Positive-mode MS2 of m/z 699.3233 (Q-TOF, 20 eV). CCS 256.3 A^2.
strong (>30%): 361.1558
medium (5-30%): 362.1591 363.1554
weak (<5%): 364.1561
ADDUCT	[2M+Na]+
FORMULA	C17H26N2O3S
FRAGMENTS	361.1558 C17H26N2NaO3S+
